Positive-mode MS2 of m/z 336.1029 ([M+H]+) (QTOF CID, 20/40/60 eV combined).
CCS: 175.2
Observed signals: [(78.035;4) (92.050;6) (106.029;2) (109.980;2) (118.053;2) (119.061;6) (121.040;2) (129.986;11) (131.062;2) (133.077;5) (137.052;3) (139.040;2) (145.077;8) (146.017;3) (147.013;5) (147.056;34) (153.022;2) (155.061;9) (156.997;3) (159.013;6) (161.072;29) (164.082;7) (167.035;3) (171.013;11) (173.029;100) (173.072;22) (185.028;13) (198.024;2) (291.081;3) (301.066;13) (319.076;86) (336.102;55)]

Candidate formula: C15H15ClFN5O
Top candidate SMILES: C1CN(c2ncccc2C(N)=O)CCN1c1ncc(Cl)cc1F
